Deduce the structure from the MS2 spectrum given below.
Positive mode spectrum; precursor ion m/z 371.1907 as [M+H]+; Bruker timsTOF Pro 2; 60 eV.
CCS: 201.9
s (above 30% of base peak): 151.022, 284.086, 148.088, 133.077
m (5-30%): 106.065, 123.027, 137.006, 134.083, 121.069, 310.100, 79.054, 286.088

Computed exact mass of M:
370.1827
Suggest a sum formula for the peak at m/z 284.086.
C15H14N3OS+
Which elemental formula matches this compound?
C20H26N4OS
Rings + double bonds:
10
SMILES:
CCN1CCN(c2ccc(CNC(=O)c3ccc(SC)cc3)cn2)CC1
